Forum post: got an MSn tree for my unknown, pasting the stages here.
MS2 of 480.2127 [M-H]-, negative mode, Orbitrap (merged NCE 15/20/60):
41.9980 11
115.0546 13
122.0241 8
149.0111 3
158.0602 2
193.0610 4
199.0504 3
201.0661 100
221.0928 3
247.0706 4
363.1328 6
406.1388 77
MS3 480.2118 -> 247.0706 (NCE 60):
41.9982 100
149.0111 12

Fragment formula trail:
C26H30N3O6- -(C14H19NO2)-> C12H11N2O4-
- Formula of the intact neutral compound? C26H31N3O6
- Structure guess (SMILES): N(C(=O)C1Cc2ccccc2CN1C(=O)OC(C)(C)C)C(C)C(=O)Nc1ccc2c(c1)OCCO2
